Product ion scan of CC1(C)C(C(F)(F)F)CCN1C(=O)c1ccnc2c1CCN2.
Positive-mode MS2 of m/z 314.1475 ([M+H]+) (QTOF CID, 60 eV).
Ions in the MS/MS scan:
strong (>30%): 92.0506 119.0611 120.0688 [C7H8N2+] 134.0843 [C8H10N2+] 147.0562 [C8H7N2O+]
medium (5-30%): 129.0456 133.0770 147.0923
